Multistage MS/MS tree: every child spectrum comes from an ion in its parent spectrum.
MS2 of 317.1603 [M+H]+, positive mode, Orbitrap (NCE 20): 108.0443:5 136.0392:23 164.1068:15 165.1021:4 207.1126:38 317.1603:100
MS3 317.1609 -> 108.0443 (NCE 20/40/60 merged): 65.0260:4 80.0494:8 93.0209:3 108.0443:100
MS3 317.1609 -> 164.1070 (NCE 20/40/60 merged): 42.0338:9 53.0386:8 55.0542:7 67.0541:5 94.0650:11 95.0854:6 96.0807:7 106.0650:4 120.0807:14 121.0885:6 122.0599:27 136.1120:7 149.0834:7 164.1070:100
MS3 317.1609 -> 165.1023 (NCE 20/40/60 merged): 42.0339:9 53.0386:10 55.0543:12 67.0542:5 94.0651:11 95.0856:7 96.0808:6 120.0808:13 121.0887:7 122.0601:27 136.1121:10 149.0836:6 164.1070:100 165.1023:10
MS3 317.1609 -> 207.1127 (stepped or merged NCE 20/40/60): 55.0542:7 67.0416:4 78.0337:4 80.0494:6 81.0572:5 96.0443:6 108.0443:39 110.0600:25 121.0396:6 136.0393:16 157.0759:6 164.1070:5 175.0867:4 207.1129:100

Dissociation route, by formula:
C16H21N4O3+ -(C10H15N3O2)-> C6H6NO+
C16H21N4O3+ -(C7H8N2O2)-> C9H13N2O+
C16H21N4O3+ -(C5H6N2O)-> C11H15N2O2+
{"formula": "C16H20N4O3", "smiles": "CC(C)C(NC(=O)c1cccc(=O)n1C)c1nc(C2CC2)no1"}
